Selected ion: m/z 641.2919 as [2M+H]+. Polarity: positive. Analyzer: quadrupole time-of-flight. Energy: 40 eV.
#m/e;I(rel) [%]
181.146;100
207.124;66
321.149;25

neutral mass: 320.1419
formula: C14H20N6OS
precursor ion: C28H41N12O2S2+
fragments: 321.149 C14H21N6OS+; 207.124 C10H15N4O+; 181.146 C9H17N4+
groups: urea, thiazole
smiles: Cc1csc(NC(=O)NCCCc2nnc3n2CCCC3)n1
